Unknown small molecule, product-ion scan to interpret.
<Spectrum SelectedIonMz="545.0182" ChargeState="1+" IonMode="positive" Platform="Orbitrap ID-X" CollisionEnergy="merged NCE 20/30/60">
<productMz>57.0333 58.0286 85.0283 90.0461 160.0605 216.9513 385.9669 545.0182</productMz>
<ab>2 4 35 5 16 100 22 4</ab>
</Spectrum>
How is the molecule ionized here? [M+H]+. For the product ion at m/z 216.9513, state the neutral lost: C11H13ClN6O4. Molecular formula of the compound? C18H18ClIN6O4. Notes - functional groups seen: amide; alcohol; aniline nitrogen; benzene ring; imidazole; pyrimidine; aryl chloride. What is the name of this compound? 2-Cl-IB-Meca. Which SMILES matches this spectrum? Ic1cccc(CNc2nc(Cl)nc3c2ncn3C2OC(C(=O)NC)C(O)C2O)c1.
